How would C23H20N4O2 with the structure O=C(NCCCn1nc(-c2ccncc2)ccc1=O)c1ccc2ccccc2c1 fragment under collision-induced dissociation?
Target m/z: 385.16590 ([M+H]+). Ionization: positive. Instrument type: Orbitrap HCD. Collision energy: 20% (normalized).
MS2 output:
Mass | int | Annotation
:-: | :-: | :-:
155.04894 | 100 | C11H7O+
212.10696 | 18 | C14H14NO+
214.09744 | 20 | C12H12N3O+
385.16519 | 53 | C23H21N4O2+
